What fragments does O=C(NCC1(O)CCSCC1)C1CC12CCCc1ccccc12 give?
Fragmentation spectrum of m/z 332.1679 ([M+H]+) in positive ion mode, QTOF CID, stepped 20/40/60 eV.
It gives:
113.042:27[C6H9S+] 128.062:14[C10H8+] 129.070:22[C10H9+] 152.063:12[C12H8+] 157.065:99[C11H9O+] 167.087:29[C13H11+] 185.097:100[C13H13O+] 314.158:77[C19H24NOS+]
CCS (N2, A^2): 175.0
